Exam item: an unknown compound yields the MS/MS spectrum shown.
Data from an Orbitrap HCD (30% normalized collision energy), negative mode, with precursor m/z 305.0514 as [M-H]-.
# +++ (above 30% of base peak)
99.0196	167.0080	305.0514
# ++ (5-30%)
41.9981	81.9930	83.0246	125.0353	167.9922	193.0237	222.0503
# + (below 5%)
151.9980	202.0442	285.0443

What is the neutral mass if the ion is [M-H]-? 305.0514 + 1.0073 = 306.0587 Da.
The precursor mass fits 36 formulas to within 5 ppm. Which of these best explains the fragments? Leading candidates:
C13H11FN4O2S 0.0 ppm, 99%
C7H10F4N4O5 -0.2 ppm, 99%
C11H13F2N2O4P +1.9 ppm, 98%
C10H12F2N4O3S -3.7 ppm, 99%
The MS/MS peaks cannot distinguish C13H11FN4O2S from C7H10F4N4O5. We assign C13H11FN4O2S (0.0 ppm error, RDBE 10).
Identify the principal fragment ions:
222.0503 C10H9FN3S-, loss of C3HNO2
193.0237 C9H6FN2S-, loss of C4H4N2O2
167.0080 C7H4FN2S-, loss of C6H6N2O2
125.0353 C5H5N2O2-, loss of C8H5FN2S
99.0196 C3H3N2O2-, loss of C10H7FN2S
81.9930 C3NO2-, loss of C10H10FN3S
41.9981 CNO-, loss of C12H10FN3OS; cyanate
Structural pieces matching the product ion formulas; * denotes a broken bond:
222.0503 *N(*)C1CN(c2nc3c(F)cccc3s2)C1
193.0237 *CN(C*)c1nc2c(F)cccc2s1
167.0080 *N(*)c1nc2c(F)cccc2s1
99.0196 *N1C(=O)CNC1=O
Conclusion: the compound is C1(N2C(=O)CNC2=O)CN(c2nc3c(F)cccc3s2)C1, formula C13H11FN4O2S.
